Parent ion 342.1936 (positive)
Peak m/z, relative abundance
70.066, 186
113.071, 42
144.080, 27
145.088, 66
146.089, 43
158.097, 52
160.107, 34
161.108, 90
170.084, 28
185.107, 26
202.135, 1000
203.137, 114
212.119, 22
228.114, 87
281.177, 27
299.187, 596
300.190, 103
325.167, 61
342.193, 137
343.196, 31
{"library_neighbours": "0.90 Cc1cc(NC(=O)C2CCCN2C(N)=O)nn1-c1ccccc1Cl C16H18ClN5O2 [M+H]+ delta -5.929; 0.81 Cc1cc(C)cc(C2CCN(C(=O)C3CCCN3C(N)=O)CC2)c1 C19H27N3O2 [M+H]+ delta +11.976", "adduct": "[M+H]+", "formula": "C18H23N5O2", "fragments": "325.167 C18H21N4O2+; 299.187 C17H23N4O+; 228.114 C13H14N3O+; 202.135 C12H16N3+; 113.071 C5H9N2O+; 70.066 C4H8N+", "diagnostic_ions": "70.066 = pyrrolinium (proline/pyrrolidine immonium)", "smiles": "Cc1cc(C)cc(-n2nc(NC(=O)C3CCCN3C(N)=O)cc2C)c1", "instrument": "Bruker timsTOF Pro 2", "collision_energy": "stepped 20/40/60 eV", "ccs": "191.0"}
